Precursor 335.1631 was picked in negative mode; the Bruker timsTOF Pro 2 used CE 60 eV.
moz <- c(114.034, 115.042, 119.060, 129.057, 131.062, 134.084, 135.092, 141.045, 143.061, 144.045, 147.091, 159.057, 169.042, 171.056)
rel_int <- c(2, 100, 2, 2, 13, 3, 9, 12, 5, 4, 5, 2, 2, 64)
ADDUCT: [M-H]-
NEUTRAL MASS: 336.1699
PRECURSOR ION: C18H19N6O-
FRAGMENTS: 147.091 C9H11N2-; 144.045 C9H6NO-; 135.092 C8H11N2-; 131.062 C8H7N2-; 115.042 C8H5N-
FORMULA: C18H20N6O
RDBE: 12
GROUPS: amide; benzene ring; pyrrolidine; pyrazole
SMILES: Cc1n[nH]c(C)c1C1CCCN1C(=O)c1ccc(-n2ccnn2)cc1
NAME: 1-{4-[2-(3,5-dimethyl-1H-pyrazol-4-yl)pyrrolidine-1-carbonyl]phenyl}-1H-1,2,3-triazole
